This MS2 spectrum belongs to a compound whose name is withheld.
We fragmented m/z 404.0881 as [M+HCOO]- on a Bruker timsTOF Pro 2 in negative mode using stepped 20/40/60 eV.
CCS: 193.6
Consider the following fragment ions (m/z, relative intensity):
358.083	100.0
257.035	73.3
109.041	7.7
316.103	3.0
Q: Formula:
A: C15H13F4N3O3
Q: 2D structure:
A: CC(=O)N1CC(O)CC1c1nc(-c2cc(F)ccc2C(F)(F)F)no1
